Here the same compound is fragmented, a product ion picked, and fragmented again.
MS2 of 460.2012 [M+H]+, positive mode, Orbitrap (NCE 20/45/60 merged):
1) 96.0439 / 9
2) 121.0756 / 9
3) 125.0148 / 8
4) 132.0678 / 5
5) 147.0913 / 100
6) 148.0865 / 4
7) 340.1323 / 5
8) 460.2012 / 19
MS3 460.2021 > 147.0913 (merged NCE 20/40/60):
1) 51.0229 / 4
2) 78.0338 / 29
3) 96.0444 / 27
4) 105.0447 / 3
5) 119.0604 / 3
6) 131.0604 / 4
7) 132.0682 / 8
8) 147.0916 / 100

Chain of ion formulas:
C25H27ClN7+ -(C16H16ClN5)-> C9H11N2+
Question: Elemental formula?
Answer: C25H26ClN7
Question: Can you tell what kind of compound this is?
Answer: Organoheterocyclic compounds > Diazinanes > Piperazines
Question: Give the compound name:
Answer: 1-{2-[(4-CHLOROPHENYL)METHYL]-5H,6H,7H,8H-[1,2,4]TRIAZOLO[3,2-B]QUINAZOLIN-9-YL}-4-(PYRIDIN-2-YL)PIPERAZINE
Question: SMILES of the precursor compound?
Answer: Clc1ccc(Cc2nc3nc4c(c(N5CCN(c6ccccn6)CC5)n3n2)CCCC4)cc1
